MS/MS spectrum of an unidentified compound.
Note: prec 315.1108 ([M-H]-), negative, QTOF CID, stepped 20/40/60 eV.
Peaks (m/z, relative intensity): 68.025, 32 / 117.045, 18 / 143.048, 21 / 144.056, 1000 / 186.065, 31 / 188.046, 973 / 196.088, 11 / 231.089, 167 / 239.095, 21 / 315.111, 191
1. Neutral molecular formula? C15H16N4O4
2. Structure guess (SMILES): O=C(O)CC1CN(C(=O)c2ccc(-n3cncn3)cc2)CCO1
